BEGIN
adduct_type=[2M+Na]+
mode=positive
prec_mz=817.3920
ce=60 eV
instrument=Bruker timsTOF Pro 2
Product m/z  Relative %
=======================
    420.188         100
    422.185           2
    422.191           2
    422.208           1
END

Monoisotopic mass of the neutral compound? 397.2002. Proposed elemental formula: C22H27N3O4.
